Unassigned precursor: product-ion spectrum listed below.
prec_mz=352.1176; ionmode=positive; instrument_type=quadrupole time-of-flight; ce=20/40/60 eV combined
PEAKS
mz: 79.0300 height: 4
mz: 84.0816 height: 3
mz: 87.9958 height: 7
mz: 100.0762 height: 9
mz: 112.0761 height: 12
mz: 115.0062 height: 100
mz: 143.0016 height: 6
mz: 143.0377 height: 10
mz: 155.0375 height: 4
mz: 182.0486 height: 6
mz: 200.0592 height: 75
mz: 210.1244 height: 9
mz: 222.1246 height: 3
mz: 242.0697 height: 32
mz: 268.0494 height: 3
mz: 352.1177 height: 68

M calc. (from [M+H]+): 352.1176 - 1.0073 = 351.1103 Da
Elemental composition C15H18ClN5O3 (+1.4 ppm, RDBE 9), picked from 88 formulas within 10 ppm.
Which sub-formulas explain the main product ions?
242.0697 C10H13ClN3O2+, loss of C5H6N2O
210.1244 C10H16N3O2+, loss of C5H3ClN2O
200.0592 C8H11ClN3O+, loss of C7H8N2O2
182.0486 C8H9ClN3+, loss of C7H10N2O3
143.0016 C5H4ClN2O+, loss of C10H15N3O2
115.0062 C4H4ClN2+, loss of C11H15N3O3
112.0761 C6H10NO+, loss of C9H9ClN4O2
100.0762 C5H10NO+, loss of C10H9ClN4O2; methylene-morpholinium
79.0300 C4H3N2+, loss of C11H16ClN3O3
Candidate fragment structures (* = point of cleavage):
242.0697 *C1CN(C(=O)Cn2cc(Cl)cn2)CC(C)O1
210.1244 *N1CC(C)OC(c2nc(C3CC3)no2)C1
200.0592 *C(C)CN(*)C(=O)Cn1cc(Cl)cn1
143.0016 *C(=O)Cn1cc(Cl)cn1
All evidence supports C15H18ClN5O3 with the connectivity CC1CN(C(=O)Cn2cc(Cl)cn2)CC(c2nc(C3CC3)no2)O1.
